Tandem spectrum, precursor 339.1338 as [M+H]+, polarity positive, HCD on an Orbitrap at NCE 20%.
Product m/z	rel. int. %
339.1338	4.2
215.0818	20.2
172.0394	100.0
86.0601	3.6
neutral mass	338.1267
candidate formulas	C11H19F5N2O4 (+0.1 ppm), C19H18N2O4 (-0.4 ppm), C11H22N4O6S (+1.5 ppm), C15H22F3O3P (+1.9 ppm); 35 CHNOPSFCl formulas within 5 ppm
formula	C19H18N2O4
fragments	215.0818 C12H11N2O2+; 172.0394 C10H6NO2+; 86.0601 C4H8NO+
smiles	Cc1ccc(C2COCCN2C(=O)c2c[nH]c(=O)c3ccccc23)o1
